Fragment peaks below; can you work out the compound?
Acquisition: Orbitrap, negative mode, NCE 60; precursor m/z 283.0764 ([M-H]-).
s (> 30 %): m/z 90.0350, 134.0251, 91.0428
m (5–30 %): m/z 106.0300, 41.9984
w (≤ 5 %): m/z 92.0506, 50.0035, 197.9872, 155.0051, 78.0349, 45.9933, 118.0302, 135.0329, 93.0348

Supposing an [M-H]- ion, M works out to 283.0764 + 1.0073 = 284.0837 Da.
5 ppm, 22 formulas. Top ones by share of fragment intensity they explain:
C11H14FN4O2P -0.6 ppm, 98%
C10H10F2N6O2 +1.2 ppm, 98%
C12H16N2O4S +2.1 ppm, 100%
C7H11F3N6O3 -2.8 ppm, 72%
C8H15F2N4O3P -4.6 ppm, 72%
C12H16N2O4S or C10H10F2N6O2? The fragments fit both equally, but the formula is C12H16N2O4S (+2.1 ppm, RDBE 6).
Candidate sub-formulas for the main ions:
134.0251 C7H4NO2-, loss of C5H11NO2S
106.0300 C6H4NO-, loss of C6H11NO3S
92.0506 C6H6N-, loss of C6H9NO4S
91.0428 C6H5N-, loss of C6H10NO4S
90.0350 C6H4N-, loss of C6H11NO4S
ID: O=C(O)c1ccccc1NS(=O)(=O)N1CCCCC1  FORMULA: C12H16N2O4S
